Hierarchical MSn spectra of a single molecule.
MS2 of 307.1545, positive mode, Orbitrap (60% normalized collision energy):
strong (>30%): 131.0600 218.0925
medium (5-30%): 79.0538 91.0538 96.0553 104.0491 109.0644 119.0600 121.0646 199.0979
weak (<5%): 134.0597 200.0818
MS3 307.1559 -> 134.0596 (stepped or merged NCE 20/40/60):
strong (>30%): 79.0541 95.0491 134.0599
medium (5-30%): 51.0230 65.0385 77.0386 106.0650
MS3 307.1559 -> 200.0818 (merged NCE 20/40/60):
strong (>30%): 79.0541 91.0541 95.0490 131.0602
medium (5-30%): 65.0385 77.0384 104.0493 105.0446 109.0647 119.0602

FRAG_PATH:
C18H19N4O+ -(C10H11N3)-> C8H8NO+
C18H19N4O+ -(C7H9N)-> C11H10N3O+
adduct	[M+H]+
formula	C18H18N4O
smiles	Cc1ccc(-n2nc(C(=O)N(C)c3ccccc3)nc2C)cc1
